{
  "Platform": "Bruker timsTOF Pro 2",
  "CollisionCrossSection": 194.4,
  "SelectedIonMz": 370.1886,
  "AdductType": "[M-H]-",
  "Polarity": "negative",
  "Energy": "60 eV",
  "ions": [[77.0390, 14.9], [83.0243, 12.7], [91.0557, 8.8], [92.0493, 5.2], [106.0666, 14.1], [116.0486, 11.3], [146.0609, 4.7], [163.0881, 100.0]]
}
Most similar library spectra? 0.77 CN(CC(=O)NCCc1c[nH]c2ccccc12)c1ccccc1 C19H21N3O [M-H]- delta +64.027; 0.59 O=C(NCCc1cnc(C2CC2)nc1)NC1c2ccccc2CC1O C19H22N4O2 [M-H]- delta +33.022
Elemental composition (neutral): C19H25N5O3
Assign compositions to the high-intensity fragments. 163.0881 C9H11N2O-; 106.0666 C7H8N-; 77.0390 C6H5-
Any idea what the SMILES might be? Cn1nccc1C1CC(NC(=O)NCC(=O)NCc2ccccc2)CCO1
